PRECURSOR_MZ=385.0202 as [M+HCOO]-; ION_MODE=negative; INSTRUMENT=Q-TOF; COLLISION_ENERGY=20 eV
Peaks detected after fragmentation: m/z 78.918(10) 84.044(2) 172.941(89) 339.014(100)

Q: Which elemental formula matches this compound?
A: C14H14BrFN2O2
Q: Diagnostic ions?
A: 78.918 = bromide
Q: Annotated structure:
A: c1ccc(Br)c(F)c1C(=O)N1CC(NC(=O)C2CC2)C1
